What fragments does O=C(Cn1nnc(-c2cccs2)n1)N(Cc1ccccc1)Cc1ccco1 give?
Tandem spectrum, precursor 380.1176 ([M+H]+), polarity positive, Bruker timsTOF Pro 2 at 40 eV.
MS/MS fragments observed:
81.0338 <69>[C5H5O+] 91.0546 <100>[C7H7+] 110.0063 <2> 120.0813 <8>[C8H10N+] 132.0817 <4>[C9H10N+]
153.0237 <2>[C5H5N4S+]
